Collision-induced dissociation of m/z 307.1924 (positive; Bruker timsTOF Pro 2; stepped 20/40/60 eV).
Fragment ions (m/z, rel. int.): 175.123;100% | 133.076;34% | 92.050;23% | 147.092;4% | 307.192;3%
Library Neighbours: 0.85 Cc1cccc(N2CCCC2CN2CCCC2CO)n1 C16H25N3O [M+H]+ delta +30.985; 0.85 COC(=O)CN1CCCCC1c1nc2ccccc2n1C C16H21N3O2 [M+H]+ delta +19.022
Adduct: [M+H]+
Candidate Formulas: C19H22N4 (+2.2 ppm), C16H28F2OS (+7.3 ppm), C15H28ClFN2O (-7.5 ppm); 18 CHNOPSFCl formulas within 10 ppm
Formula: C19H22N4
Name: 1-methyl-2-{1-[(pyridin-4-yl)methyl]piperidin-2-yl}-1H-1,3-benzodiazole
Smiles: Cn1c(C2CCCCN2Cc2ccncc2)nc2ccccc21
